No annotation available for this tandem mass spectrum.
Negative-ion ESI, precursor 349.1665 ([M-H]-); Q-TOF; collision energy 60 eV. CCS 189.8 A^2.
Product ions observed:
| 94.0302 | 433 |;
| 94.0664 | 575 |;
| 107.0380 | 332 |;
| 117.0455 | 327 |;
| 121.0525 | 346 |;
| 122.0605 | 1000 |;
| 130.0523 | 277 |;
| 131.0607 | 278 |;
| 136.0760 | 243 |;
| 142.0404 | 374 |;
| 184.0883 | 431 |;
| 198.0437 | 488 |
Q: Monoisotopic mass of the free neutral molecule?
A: 350.1743
Q: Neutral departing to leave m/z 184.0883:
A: C9H11NO2
Q: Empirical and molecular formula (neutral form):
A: C20H22N4O2
Q: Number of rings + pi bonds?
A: 12
Q: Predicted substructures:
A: amide; benzene ring; pyridine; pyrrolidine; imidazole
Q: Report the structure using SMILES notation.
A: CCc1cc(C(=O)N2CCCC2c2nc3ccccc3n2C)cc(=O)[nH]1
Q: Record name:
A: 6-ethyl-4-[2-(1-methyl-1H-1,3-benzodiazol-2-yl)pyrrolidine-1-carbonyl]-1,2-dihydropyridin-2-one
